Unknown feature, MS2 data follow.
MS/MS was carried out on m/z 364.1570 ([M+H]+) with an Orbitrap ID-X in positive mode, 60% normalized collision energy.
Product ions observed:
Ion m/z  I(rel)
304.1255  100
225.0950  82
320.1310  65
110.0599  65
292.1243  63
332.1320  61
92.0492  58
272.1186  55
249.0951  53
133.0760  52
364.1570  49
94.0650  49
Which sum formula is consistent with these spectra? C20H18FN5O. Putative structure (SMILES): Cc1cccc(-c2[nH]ncc2-c2ccc(F)c(-c3cnn(CCO)c3)c2)n1.
